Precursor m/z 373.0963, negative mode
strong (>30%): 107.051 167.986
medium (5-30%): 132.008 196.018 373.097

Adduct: [M-H]-
Neutral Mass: 374.1033
Candidate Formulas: C19H19ClN2O4 (+0.6 ppm), C14H24F2O5S2 (+0.7 ppm), C15H20F2N4OS2 (-2.9 ppm), C18H22ClF2O2P (+5.8 ppm); 140 CHNOPSFCl formulas within 10 ppm
Formula: C19H19ClN2O4
Fragments: 196.018 C9H7ClNO2-; 167.986 C7H3ClNO2-; 107.051 C7H7O-
Rdbe: 11
Smiles: Cc1ccc(OCCNC(=O)CCn2c(=O)oc3cc(Cl)ccc32)cc1
Instrument: Bruker timsTOF Pro 2
Collision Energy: stepped 20/40/60 eV
Ccs: 191.1
